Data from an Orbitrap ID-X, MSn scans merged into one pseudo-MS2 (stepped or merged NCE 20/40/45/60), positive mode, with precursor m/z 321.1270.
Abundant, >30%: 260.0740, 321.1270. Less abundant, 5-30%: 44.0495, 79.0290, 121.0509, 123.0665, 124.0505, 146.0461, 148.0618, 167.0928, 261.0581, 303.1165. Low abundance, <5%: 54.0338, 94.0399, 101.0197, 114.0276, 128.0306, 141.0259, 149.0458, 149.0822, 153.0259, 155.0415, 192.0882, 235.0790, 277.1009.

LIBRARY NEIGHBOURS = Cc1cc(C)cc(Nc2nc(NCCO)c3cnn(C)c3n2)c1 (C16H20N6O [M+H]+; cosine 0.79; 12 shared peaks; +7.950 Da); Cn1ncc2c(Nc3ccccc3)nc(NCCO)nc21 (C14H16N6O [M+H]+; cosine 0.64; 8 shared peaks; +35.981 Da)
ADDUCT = [M+H]+
CANDIDATE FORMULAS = C14H14F2N6O (0.0 ppm), C13H24ClF3OS (+2.7 ppm), C10H23Cl2FN4O2 (+4.7 ppm); 30 CHNOPSFCl formulas within 5 ppm
FORMULA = C14H14F2N6O
NEUTRAL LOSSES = H2O (water) to 303.1165
RDBE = 10
SMILES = Cn1ncc2c(NCCO)nc(Nc3ccc(F)c(F)c3)nc21
